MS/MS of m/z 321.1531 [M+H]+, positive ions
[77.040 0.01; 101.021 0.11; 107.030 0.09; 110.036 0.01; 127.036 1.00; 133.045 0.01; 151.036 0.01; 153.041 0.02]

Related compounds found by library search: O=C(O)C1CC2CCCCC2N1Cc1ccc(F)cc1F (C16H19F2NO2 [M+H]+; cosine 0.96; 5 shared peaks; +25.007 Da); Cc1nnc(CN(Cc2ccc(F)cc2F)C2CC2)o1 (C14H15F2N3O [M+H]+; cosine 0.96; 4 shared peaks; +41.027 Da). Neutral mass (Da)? 320.1449. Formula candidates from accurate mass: C16H18F2N4O (+3.0 ppm), C17H27Cl2F (-4.9 ppm), C9H21N8O3P (-5.0 ppm), C11H18F6N4 (+7.1 ppm), C9H15F3N10 (+7.8 ppm); 35 CHNOPSFCl formulas within 10 ppm. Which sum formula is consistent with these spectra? C16H18F2N4O. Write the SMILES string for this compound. Cc1n[nH]nc1C(=O)N(Cc1cc(F)ccc1F)C1CCCC1. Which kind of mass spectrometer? Bruker timsTOF Pro 2. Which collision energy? 60 eV. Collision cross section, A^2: 167.4.
